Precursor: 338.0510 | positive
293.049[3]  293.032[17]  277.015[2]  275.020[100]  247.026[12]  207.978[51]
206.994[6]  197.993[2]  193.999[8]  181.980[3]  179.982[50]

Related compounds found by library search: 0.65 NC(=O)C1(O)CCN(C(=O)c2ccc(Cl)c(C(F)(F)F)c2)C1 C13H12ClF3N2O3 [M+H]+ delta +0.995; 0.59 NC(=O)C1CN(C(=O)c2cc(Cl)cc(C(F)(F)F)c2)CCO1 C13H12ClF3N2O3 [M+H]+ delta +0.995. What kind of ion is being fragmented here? [M+H]+. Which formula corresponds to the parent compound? C12H11ClF3N3O3. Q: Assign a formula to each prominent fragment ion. 293.032 C11H9ClF3N2O2+; 275.020 C11H7ClF3N2O+; 207.978 C7H2ClF3NO+; 206.994 C7H3ClF3N2+; 179.982 C6H2ClF3N+. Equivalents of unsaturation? 7. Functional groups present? amide, pyridine, trifluoromethyl, aryl chloride. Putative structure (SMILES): NC(=O)C1(NC(=O)c2ncc(C(F)(F)F)cc2Cl)CCOC1. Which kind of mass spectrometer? Bruker timsTOF Pro 2. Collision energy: 40 eV. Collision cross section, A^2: 235.0.
